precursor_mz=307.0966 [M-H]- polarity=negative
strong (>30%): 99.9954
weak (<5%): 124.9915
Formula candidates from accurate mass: C14H17ClN4O2 (-0.4 ppm), C13H25O2PS2 (+1.7 ppm), C16H17FO5 (-6.9 ppm), C13H22FO3PS (+8.9 ppm); 54 CHNOPSFCl formulas within 10 ppm
Chemical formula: C14H17ClN4O2
What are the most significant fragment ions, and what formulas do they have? 124.9915 C5H2ClN2-, 99.9954 C4H3ClN-
Substructures: amide; pyrazole; aryl chloride
Report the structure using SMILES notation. Cn1cc(C2OCCCC2NC(=O)c2cc(Cl)c[nH]2)cn1
Instrument: Bruker timsTOF Pro 2
Which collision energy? 60 eV
CCS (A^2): 190.4
